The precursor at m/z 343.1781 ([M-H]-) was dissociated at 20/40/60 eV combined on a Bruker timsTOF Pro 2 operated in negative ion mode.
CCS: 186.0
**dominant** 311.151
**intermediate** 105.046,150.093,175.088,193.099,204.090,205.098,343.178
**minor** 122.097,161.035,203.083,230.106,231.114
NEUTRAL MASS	344.1848
CANDIDATE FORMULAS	C18H24N4O3 (+1.6 ppm), C10H29ClN8OS (-5.8 ppm), C15H28N4O3S (-8.2 ppm); 43 CHNOPSFCl formulas within 10 ppm
FORMULA	C18H24N4O3
FRAGMENTS	311.151 C17H19N4O2-; 205.098 C11H13N2O2-; 193.099 C10H13N2O2-
SMILES	COC1CC(c2ncc[nH]2)N(C(=O)c2cc(O)nc(CC(C)C)c2)C1
